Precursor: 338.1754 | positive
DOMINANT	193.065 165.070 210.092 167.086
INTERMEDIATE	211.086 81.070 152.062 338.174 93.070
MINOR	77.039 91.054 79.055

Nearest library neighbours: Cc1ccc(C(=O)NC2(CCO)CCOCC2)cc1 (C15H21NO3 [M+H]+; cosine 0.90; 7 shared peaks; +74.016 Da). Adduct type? [M+H]+. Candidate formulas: C12H25FN5O3P (+0.6 ppm), C21H23NO3 (+1.0 ppm), C16H24ClN5O (+3.5 ppm), C11H24FN7O2S (-4.4 ppm), C16H23F4NO2 (+4.8 ppm); 37 CHNOPSFCl formulas within 10 ppm. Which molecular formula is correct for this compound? C21H23NO3. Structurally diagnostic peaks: 91.054 = benzyl/tropylium, 77.039 = phenyl. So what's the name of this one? N-[4-(2-hydroxyethyl)oxan-4-yl]-9H-fluorene-2-carboxamide. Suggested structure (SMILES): O=C(NC1(CCO)CCOCC1)c1ccc2c(c1)Cc1ccccc1-2. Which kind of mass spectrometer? Bruker timsTOF Pro 2. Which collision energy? stepped 20/40/60 eV. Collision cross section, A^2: 183.9.
